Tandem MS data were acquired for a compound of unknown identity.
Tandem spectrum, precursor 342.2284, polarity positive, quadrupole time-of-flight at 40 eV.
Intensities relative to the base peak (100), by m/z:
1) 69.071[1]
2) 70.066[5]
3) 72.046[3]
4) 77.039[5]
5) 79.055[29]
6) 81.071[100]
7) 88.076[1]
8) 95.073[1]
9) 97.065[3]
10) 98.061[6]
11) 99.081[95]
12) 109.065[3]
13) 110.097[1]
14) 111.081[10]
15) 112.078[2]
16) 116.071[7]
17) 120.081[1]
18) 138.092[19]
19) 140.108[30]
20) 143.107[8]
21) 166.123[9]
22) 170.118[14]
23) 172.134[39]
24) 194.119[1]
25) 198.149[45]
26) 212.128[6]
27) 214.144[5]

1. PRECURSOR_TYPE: [M+H]+
2. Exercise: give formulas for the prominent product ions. 198.149 C11H20NO2+; 99.081 C6H11O+; 81.071 C6H9+
3. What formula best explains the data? C18H31NO5
4. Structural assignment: COC1CCC2OCCN(C(=O)C(C)OCC3CCCCO3)C2C1
5. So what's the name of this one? 1-(6-methoxy-octahydro-2H-1,4-benzoxazin-4-yl)-2-[(oxan-2-yl)methoxy]propan-1-one
